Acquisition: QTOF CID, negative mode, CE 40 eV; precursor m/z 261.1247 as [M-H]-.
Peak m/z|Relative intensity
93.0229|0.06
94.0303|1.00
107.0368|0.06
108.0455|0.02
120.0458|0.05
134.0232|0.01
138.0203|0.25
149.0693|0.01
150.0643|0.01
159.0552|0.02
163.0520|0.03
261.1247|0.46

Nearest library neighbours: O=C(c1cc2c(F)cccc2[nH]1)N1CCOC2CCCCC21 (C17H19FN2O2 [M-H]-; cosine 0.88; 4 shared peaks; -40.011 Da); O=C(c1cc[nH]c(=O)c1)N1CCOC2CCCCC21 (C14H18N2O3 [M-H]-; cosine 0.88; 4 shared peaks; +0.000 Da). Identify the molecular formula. C14H18N2O3. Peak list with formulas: 107.0368 C6H5NO-; 94.0303 C5H4NO-; 93.0229 C5H3NO-. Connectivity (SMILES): O=C(c1cc[nH]c(=O)c1)N1CCOC2(CCCC2)C1.
